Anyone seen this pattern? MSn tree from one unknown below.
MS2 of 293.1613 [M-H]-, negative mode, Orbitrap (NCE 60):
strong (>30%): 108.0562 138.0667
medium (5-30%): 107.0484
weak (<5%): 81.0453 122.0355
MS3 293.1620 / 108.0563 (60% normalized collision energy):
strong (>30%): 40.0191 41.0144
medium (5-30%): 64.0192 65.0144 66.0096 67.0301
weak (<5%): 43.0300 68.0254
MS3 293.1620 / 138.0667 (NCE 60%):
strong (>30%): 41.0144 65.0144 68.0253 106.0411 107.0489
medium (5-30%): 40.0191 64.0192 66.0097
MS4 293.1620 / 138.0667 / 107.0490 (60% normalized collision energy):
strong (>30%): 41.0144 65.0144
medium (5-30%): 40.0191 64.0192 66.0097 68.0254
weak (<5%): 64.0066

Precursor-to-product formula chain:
C14H21N4O3-, minus C9H15NO3 gives C5H6N3-
C14H21N4O3-, minus C8H13NO2 gives C6H8N3O-, minus CH3O gives C5H5N3-
formula	C14H22N4O3
name	1-(2,2-dimethyloxan-4-yl)-3-[6-(methoxymethyl)pyrimidin-4-yl]urea
smiles	c1nc(COC)cc(NC(=O)NC2CCOC(C)(C)C2)n1
